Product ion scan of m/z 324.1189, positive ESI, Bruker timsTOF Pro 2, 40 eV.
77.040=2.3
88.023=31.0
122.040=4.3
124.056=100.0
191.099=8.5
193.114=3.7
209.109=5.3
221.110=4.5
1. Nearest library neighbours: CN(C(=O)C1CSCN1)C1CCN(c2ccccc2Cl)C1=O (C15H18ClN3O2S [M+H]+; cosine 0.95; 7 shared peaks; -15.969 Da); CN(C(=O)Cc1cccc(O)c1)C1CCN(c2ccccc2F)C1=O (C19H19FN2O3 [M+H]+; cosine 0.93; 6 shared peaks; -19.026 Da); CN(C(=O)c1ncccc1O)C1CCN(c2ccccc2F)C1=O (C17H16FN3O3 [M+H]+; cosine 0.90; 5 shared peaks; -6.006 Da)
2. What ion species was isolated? [M+H]+
3. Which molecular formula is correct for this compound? C15H18FN3O2S
4. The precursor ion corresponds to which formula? C15H19FN3O2S+
5. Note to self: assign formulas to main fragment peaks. 209.109 C11H14FN2O+, 193.114 C11H14FN2+, 191.099 C11H12FN2+, 124.056 C7H7FN+, 122.040 C7H5FN+, 88.023 C3H6NS+
6. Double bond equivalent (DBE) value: 8
7. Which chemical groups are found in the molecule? amide; lactam; secondary amine; thioether; benzene ring; aryl fluoride
8. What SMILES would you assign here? CN(C(=O)C1CSCN1)C1CCN(c2ccccc2F)C1=O
